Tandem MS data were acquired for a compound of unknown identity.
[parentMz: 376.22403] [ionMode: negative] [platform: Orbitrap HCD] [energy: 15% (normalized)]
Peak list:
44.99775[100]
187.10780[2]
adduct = [M+HCOO]-
formula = C19H29N3O2
smiles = CCCN1CCC(CNC(=O)NC(C)C2COc3ccccc32)C1
